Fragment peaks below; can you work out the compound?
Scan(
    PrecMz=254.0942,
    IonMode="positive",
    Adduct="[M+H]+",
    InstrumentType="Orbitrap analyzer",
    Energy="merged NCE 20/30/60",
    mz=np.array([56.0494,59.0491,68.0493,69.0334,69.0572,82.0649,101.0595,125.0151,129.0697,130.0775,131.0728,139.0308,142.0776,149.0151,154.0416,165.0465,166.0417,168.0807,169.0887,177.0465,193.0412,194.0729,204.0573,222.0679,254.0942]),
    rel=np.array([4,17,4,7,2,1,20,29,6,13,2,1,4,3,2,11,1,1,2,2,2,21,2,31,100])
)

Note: [M+H]+ assumed; M = 254.0942 - 1.0073 = 253.0869 Da.
Formula: C13H16ClNO2, -0.1 ppm, RDBE 6 (one of 10 candidates at 5 ppm).
Which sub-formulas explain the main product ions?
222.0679 C12H13ClNO+, loss of methanol (CH4O)
194.0729 C11H13ClN+, loss of C2H4O2
165.0465 C10H10Cl+, loss of C3H7NO2
130.0775 C10H10+, loss of C3H7ClNO2
125.0151 C7H6Cl+, loss of C6H11NO2; chlorobenzyl
101.0595 C5H9O2+, loss of C8H8ClN
59.0491 C3H7O+, loss of C10H10ClNO
Which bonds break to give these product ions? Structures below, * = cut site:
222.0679 *C(=O)C1CCNCC1c1ccc(Cl)cc1
194.0729 *C1CCNCC1c1ccc(Cl)cc1
125.0151 *C(*)c1ccc(Cl)cc1
101.0595 *CCC(*)C(=O)OC
Final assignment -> Methyl (3R,4R)-3-(4-chlorophenyl)piperidine-4-carboxylate, C13H16ClNO2, COC(=O)C1CCNCC1c1ccc(Cl)cc1
